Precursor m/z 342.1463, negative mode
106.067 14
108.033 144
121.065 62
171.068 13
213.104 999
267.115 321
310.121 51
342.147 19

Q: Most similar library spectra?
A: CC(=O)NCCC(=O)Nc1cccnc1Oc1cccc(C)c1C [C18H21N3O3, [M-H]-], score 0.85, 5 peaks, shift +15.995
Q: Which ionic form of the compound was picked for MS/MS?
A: [M-H]-
Q: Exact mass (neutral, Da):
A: 343.1532
Q: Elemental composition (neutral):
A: C18H21N3O4
Q: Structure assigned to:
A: methyl N-(2-{[2-(2,3-dimethylphenoxy)pyridin-3-yl]carbamoyl}ethyl)carbamate
Q: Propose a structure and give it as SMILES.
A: O(C)C(=O)NCCC(=O)Nc1cccnc1Oc1cccc(C)c1C
Q: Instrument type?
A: Bruker timsTOF Pro 2
Q: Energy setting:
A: 20/40/60 eV combined
Q: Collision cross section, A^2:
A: 184.3
